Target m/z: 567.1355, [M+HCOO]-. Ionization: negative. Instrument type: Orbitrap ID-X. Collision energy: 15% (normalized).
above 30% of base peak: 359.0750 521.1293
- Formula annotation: C24H26O13
- Please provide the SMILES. COc1cc(OC)c(-c2coc3cc(OC4OC(CO)C(O)C(O)C4O)c(OC)c(O)c3c2=O)cc1O
